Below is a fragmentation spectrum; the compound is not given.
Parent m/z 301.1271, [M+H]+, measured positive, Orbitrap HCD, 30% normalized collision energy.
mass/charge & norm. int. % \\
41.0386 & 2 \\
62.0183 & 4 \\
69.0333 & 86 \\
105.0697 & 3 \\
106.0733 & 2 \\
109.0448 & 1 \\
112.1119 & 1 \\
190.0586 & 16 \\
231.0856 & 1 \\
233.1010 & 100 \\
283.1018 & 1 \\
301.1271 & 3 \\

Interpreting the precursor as [M+H]+ gives M = 301.1271 - 1.0073, i.e. 300.1198 Da.
Of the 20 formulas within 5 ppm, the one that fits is C13H15F3N4O (+0.1 ppm, RDBE 7).
Can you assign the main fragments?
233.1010 C9H12F3N4+, loss of C4H4O
190.0586 C7H7F3N3+, loss of C6H9NO
69.0333 C4H5O+, loss of C9H11F3N4
Proposed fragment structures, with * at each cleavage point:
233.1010 *N1CCN(c2nccc(C(F)(F)F)n2)CC1
69.0333 *C(=O)C1CC1
The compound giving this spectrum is 2-(4-cyclopropanecarbonylpiperazin-1-yl)-4-(trifluoromethyl)pyrimidine, C13H15F3N4O, SMILES O=C(C1CC1)N1CCN(c2nccc(C(F)(F)F)n2)CC1.
